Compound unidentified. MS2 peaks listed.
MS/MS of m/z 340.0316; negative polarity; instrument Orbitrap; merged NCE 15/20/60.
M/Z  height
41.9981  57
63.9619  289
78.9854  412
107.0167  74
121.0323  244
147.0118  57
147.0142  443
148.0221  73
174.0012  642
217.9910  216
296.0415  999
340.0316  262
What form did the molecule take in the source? [M-H]-. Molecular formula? C14H15NO5S2. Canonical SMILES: CC(C)S(=O)(=O)CC(=O)Nc1ccc2sc(C(=O)O)cc2c1.
